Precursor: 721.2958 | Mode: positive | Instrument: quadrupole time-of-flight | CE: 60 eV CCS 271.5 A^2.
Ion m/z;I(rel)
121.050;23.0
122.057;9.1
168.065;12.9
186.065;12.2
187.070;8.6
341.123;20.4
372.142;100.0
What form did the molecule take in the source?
[2M+Na]+
Enter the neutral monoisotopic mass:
349.1525
Best-fit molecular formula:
C18H23NO6
Note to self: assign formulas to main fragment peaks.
372.142 C18H23NNaO6+; 186.065 C10H11NaO2+; 168.065 C8H10NO3+
Best-matching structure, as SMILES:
OC(=O)CC1CN(C(=O)COc2ccc(C=CC)cc2OC)CCO1
